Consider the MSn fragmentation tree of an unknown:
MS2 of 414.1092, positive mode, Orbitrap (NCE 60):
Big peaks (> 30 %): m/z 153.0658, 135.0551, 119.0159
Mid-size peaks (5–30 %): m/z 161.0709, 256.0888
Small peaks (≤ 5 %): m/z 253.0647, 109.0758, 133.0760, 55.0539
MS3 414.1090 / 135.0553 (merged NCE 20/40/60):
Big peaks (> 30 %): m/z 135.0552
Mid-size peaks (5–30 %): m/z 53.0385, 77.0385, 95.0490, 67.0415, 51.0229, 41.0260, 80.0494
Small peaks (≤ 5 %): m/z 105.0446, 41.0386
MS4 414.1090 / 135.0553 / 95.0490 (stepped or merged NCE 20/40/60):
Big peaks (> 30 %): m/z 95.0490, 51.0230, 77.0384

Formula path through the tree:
C18H19F3N3O3S+, minus C11H12F3NO2S gives C7H7N2O+, minus CN2 gives C6H7O+
Question: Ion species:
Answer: [M+H]+
Question: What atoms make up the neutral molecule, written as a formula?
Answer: C18H18F3N3O3S
Question: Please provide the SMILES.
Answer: O=C(Nc1ccccc1C(F)(F)F)c1c2c(nn1C1CCS(=O)(=O)C1)CCC2
